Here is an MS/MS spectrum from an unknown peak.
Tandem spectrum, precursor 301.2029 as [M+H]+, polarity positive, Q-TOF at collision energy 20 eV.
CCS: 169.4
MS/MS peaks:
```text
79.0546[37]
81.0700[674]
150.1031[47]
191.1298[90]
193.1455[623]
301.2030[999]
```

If [M+H]+ is correct, the neutral compound is 301.2029 - 1.0073 = 300.1956 Da.
Even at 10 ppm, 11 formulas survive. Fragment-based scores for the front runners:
C17H24N4O +2.0 ppm, 100%
C16H28O5 +6.5 ppm, 100%
C10H21FN10 +7.2 ppm, 100%
Tie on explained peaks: C17H24N4O vs C16H28O5. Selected C17H24N4O at +2.0 ppm, RDBE 8.
Explaining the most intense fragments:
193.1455 C10H17N4+, loss of C7H8O
191.1298 C10H15N4+, loss of C7H10O
150.1031 C8H12N3+, loss of C9H13NO
81.0700 C6H9+, loss of C11H16N4O
79.0546 C6H7+, loss of C11H18N4O
Fragments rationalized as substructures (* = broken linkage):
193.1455 *N1CCN(c2nc(C)cc(C)n2)CC1
191.1298 *N1CCN(c2nc(C)cc(C)n2)CC1
81.0700 *C1(C)C=CCC1
79.0546 *C1(C)C=CCC1
Formula C17H24N4O - structure Cc1cc(C)nc(N2CCN(C(=O)C3(C)C=CCC3)CC2)n1.
